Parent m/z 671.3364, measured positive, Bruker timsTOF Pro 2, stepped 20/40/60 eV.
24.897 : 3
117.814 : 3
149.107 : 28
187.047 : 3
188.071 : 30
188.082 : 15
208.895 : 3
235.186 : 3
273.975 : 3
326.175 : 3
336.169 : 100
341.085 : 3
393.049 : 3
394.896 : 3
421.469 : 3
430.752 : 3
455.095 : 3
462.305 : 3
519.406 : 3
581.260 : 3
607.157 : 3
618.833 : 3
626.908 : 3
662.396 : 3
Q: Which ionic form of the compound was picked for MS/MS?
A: [2M+H]+
Q: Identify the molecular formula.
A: C20H21N3O2
Q: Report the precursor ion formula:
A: C40H43N6O4+
Q: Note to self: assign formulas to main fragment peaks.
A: 336.169 C20H22N3O2+, 188.071 C11H10NO2+, 149.107 C9H13N2+
Q: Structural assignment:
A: CCOc1ccc2cc(C(=O)N(Cc3ccncc3)C3CC3)[nH]c2c1
